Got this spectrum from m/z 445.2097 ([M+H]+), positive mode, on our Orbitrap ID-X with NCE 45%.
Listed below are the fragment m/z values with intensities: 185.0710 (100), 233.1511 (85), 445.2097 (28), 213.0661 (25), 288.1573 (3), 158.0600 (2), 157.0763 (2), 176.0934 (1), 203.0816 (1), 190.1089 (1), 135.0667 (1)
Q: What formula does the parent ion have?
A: C23H25N8O2+
Q: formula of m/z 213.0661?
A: C12H9N2O2+
Q: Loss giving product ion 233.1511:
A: C12H8N2O2
Q: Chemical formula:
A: C23H24N8O2
Q: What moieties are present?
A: amide, aniline nitrogen, benzene ring
Q: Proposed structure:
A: Cc1nnc2ccc(N3CCCN(C(=O)Cn4nc(-c5ccccc5)ccc4=O)CC3)nn12
